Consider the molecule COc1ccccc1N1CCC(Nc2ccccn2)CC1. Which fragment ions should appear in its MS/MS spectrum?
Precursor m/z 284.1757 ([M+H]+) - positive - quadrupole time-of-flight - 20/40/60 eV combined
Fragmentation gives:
120.045(20), 121.052(18), 136.076(27), 161.108(11),
162.092(11), 190.123(100), 284.177(32)
Collision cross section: 162.3
